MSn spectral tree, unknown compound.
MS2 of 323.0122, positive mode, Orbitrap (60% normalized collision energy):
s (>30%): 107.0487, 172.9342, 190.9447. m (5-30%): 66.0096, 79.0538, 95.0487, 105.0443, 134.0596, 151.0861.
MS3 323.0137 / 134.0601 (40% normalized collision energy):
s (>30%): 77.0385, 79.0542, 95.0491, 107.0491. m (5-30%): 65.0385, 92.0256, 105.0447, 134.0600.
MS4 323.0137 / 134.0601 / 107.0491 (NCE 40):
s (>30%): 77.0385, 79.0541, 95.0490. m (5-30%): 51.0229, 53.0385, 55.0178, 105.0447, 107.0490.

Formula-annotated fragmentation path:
C12H12BrN4O2+, minus C4H4BrN3O gives C8H8NO+, minus CHN gives C7H7O+
Adduct: [M+H]+
Formula: C12H11BrN4O2
Smiles: COc1ccccc1C=NNC(=O)c1[nH]ncc1Br
